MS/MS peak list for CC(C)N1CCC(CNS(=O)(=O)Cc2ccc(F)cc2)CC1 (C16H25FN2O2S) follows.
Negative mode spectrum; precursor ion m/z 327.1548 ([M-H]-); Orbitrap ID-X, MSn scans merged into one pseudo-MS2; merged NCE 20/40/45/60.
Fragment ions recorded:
63.9623;72 [O2S-] / 64.9701;26 [HO2S-] / 111.0928;100 [C6H11N2-] / 175.0541;34 [C6H11N2O2S-] / 327.1548;59 [C16H24FN2O2S-]
